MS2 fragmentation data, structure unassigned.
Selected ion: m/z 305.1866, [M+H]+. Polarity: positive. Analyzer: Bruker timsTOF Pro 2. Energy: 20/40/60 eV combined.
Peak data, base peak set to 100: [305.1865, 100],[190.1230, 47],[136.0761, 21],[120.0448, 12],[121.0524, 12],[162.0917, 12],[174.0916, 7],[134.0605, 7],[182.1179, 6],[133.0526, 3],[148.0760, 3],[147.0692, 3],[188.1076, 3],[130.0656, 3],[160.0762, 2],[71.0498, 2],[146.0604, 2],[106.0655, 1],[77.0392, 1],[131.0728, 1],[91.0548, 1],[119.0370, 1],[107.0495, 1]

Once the [M+H]+ adduct is accounted for, M = 305.1866 - 1.0073 = 304.1793 Da.
15 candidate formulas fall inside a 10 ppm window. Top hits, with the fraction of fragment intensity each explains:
C17H24N2O3 +2.1 ppm, 96%
C11H25N6O2P +5.5 ppm, 65%
C10H21FN8O2 +7.1 ppm, 72%
C12H22F2N6O -9.8 ppm, 29%
On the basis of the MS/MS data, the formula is C17H24N2O3 (+2.1 ppm; 7 rings and double bonds).
Proposed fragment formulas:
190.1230 C12H16NO+, loss of C5H9NO2
162.0917 C10H12NO+, loss of C7H13NO2
136.0761 C8H10NO+, loss of C9H15NO2
121.0524 C7H7NO+, loss of C10H18NO2
120.0448 C7H6NO+, loss of C10H19NO2
Substructures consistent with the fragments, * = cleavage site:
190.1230 *C1CCN(c2ccccc2OC)CC1
121.0524 *N(*)c1ccccc1OC
120.0448 *N(*)c1ccccc1OC
Result: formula C17H24N2O3, SMILES COc1ccccc1N1CCC(NC(=O)C2CCCO2)CC1
